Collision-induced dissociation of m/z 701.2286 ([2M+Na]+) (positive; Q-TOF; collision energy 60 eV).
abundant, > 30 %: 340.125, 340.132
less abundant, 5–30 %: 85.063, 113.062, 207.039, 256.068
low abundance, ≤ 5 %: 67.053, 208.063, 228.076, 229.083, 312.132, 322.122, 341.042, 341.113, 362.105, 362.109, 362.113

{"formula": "C16H16F3N3O2", "fragments": "256.068 C14H8F2N3+, 85.063 C5H9O+", "smiles": "CC1CCC(C(=O)Nc2cnn(-c3ccccc3)c2C(F)(F)F)O1"}
